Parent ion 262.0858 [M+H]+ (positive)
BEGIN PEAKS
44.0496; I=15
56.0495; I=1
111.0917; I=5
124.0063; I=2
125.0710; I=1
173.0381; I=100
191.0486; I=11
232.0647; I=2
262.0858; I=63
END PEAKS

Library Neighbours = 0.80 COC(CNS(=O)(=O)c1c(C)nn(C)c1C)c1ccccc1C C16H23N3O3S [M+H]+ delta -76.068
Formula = C9H15N3O4S
Precursor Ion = C9H16N3O4S+
Groups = carboxylic acid, sulfonamide, pyrazole
Smiles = Cc1nn(C)c(C)c1S(=O)(=O)N(C)CC(=O)O
Instrument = Orbitrap ID-X
Collision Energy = 20% (normalized)
